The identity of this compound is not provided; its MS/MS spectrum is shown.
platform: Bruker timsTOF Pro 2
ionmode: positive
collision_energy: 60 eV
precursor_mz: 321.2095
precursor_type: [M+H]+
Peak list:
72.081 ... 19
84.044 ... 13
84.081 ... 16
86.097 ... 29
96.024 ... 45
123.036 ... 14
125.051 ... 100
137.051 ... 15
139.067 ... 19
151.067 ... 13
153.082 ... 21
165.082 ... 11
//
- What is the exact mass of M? 320.2012
- Interpret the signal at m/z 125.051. C6H6FN2+
- Suggest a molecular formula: C17H25FN4O
- Detected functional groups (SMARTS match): lactam; tertiary amine; aniline nitrogen; pyridine; aryl fluoride
- Write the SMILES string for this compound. CC(C)N1CCC(N2CCCN(c3cncc(F)c3)CC2)C1=O
